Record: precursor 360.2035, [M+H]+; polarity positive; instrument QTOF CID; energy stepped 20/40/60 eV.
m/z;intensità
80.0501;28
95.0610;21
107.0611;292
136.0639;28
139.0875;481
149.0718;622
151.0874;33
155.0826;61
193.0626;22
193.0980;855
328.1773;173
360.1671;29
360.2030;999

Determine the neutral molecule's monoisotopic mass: 359.1957. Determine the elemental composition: C18H25N5O3. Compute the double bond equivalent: 9. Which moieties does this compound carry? amide; methoxy; imidazole; pyrazole. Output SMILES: COC1(c2nccn2C)CN(C(=O)c2nn(C)c3c2CC(C)OC3C)C1.
